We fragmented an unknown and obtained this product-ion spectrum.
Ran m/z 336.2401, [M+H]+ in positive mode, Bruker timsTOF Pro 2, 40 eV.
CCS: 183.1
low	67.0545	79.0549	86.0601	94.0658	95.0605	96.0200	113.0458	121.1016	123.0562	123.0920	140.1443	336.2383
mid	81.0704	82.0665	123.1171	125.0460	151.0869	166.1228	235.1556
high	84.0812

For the [M+H]+ case the neutral comes to 336.2401 - 1.0073 = 335.2328 Da.
Mass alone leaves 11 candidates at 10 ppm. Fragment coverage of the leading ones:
C17H29N5O2 +2.1 ppm, 96%
C12H30ClN9 +4.6 ppm, 79%
C12H27F2N9 -8.7 ppm, 85%
C15H28F3N5 +9.4 ppm, 88%
Since C17H29N5O2 explains more fragment intensity than any rival, it was chosen (+2.1 ppm, RDBE 6).
Main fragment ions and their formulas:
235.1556 C12H19N4O+, loss of C5H11NO
166.1228 C10H16NO+, loss of C7H14N4O
125.0460 C4H5N4O+, loss of C13H25NO
123.1171 C9H15+, loss of C8H15N5O2
84.0812 C5H10N+, loss of C12H20N4O2; tetrahydropyridinium (piperidine type)
82.0665 C5H8N+, loss of C12H22N4O2
81.0704 C6H9+, loss of C11H21N5O2
Substructures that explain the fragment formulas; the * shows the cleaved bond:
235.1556 *C1CCCCC1CCCNC(=O)c1cnnn1*
166.1228 *C(=O)NCCCC1CCCCC1*
125.0460 *CNC(=O)c1cnnn1*
123.1171 *CCCC1CCCCC1*
Matched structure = N-[3-(2-hydroxycyclohexyl)propyl]-1-(piperidin-4-yl)-1H-1,2,3-triazole-5-carboxamide, C17H29N5O2, O=C(NCCCC1CCCCC1O)c1cnnn1C1CCNCC1
